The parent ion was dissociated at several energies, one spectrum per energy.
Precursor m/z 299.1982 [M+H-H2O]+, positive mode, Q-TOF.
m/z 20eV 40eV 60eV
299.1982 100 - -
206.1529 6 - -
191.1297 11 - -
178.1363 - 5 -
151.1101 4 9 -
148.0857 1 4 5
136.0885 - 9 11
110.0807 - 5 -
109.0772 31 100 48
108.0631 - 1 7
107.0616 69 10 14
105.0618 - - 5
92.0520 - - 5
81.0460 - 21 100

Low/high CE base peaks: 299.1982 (C16H23N6+) / 81.0460 (C4H5N2+).
Deduce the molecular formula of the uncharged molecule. C16H24N6O
SMILES: CCn1cc(CN2CCCN(c3cnc(CO)cn3)CC2)cn1
